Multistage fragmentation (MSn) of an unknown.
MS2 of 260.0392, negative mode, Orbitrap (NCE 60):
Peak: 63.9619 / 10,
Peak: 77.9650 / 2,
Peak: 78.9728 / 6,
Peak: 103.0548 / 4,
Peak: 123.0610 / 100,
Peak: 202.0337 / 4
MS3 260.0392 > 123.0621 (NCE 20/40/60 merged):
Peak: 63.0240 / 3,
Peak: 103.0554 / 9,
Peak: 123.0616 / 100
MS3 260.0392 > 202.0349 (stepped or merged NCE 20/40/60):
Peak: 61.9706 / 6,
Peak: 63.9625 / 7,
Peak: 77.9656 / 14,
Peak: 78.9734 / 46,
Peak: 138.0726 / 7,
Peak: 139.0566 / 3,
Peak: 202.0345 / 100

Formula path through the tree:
C10H11FNO4S- -(C2H3NO4S)-> C8H8F-
C10H11FNO4S- -(C2H2O2)-> C8H9FNO2S-
Which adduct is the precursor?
[M-H]-
Give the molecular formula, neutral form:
C10H12FNO4S
Suggested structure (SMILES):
C(=O)(O)CNS(=O)(=O)c1c(C)cc(F)cc1C
